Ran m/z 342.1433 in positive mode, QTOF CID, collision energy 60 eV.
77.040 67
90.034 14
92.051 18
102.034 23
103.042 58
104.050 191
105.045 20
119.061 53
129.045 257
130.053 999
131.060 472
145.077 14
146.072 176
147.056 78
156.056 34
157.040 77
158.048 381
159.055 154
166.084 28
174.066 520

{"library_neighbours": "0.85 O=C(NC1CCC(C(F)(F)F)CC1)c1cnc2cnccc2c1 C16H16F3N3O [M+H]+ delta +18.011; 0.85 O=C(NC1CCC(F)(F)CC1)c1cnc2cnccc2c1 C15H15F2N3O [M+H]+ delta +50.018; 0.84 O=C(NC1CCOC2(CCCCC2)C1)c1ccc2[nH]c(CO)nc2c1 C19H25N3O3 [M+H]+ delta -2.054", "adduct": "[M+H]+", "formula": "C16H18F3N3O2", "fragments": "174.066 C9H8N3O+; 159.055 C9H7N2O+; 158.048 C9H6N2O+; 157.040 C9H5N2O+; 146.072 C8H8N3+; 131.060 C8H7N2+; 130.053 C8H6N2+; 129.045 C8H5N2+", "groups": "amide, alcohol, benzene ring, imidazole, trifluoromethyl", "smiles": "O=C(NC1CCC(C(F)(F)F)CC1)c1ccc2[nH]c(CO)nc2c1"}
